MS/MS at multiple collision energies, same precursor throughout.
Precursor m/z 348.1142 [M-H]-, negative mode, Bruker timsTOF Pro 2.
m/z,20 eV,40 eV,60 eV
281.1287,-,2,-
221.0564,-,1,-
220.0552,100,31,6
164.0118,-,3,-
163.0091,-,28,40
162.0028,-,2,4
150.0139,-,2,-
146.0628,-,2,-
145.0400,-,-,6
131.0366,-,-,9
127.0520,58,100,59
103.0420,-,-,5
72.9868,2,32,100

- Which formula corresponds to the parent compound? C15H19N5O3S
- Any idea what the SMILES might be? CCNC(=O)CNC(=O)Nc1nnc(Cc2cccc(OC)c2)s1
